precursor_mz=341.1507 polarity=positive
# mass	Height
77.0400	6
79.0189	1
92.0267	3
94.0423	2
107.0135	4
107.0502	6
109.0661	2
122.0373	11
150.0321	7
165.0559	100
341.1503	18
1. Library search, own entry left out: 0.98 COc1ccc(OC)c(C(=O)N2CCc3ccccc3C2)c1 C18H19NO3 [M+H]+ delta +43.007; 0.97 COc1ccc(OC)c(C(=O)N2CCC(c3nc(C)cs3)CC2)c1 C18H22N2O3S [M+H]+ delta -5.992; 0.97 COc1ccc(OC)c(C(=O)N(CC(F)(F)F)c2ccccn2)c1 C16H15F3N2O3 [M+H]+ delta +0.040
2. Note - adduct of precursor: [M+H]+
3. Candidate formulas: C19H26ClFS (+1.9 ppm), C19H20N2O4 (+3.3 ppm), C17H22F2N2OS (+3.9 ppm), C12H22F6N2S (+7.7 ppm), C15H22FN4O2P (-8.9 ppm); 61 CHNOPSFCl formulas within 10 ppm
4. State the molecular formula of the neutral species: C19H20N2O4
5. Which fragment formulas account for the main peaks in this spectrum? 165.0559 C9H9O3+, 122.0373 C7H6O2+, 77.0400 C6H5+
6. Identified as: 1-(2,5-dimethoxybenzoyl)-1,2,3,4-tetrahydroquinoline-5-carboxamide
7. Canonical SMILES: c1(OC)ccc(OC)cc1C(=O)N1CCCc2c(C(N)=O)cccc21
8. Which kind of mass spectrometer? Bruker timsTOF Pro 2
9. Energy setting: 20/40/60 eV combined
10. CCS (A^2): 176.5
